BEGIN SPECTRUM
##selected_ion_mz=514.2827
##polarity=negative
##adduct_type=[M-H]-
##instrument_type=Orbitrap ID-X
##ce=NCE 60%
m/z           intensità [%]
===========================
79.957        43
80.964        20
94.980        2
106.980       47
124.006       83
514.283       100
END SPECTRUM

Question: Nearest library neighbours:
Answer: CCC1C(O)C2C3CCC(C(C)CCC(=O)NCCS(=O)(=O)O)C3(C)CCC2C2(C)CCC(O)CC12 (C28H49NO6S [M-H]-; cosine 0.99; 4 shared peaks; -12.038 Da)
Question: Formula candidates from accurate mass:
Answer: C22H47ClFN5OS2 (+1.0 ppm), C25H40F3N5OS (-1.1 ppm), C25H46ClF3NO2P (-1.4 ppm), C26H45NO7S (-3.3 ppm), C28H34FN9 (-4.2 ppm); 73 CHNOPSFCl formulas within 5 ppm
Question: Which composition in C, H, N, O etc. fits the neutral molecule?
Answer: C26H45NO7S
Question: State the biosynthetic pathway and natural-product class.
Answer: Terpenoids; Steroids
Question: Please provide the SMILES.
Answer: CC(CCC(=O)NCCS(=O)(=O)O)C1CCC2C3C(O)CC4CC(O)CCC4(C)C3CC(O)C12C
Question: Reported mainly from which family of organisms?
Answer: Hominidae
